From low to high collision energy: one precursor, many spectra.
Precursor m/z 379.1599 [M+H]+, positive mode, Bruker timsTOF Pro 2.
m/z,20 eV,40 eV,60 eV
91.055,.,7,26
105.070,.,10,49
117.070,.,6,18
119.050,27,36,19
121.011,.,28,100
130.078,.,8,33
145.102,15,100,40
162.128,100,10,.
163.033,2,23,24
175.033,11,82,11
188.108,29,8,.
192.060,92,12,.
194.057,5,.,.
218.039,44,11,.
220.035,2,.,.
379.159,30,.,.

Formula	C21H22N4OS
Name	2-(3-methylphenyl)-N-[(5-phenyl-1,3,4-thiadiazol-2-yl)methyl]pyrrolidine-1-carboxamide
Smiles	Cc1cccc(C2CCCN2C(=O)NCc2nnc(-c3ccccc3)s2)c1
